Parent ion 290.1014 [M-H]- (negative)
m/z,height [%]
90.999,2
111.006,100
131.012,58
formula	C13H16F3NO3
groups	amide, alcohol, methoxy, benzene ring, aryl fluoride
smiles	COCC(C)(CCO)NC(=O)c1cc(F)c(F)cc1F
instrument	Bruker timsTOF Pro 2
collision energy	40 eV
ccs	161.4
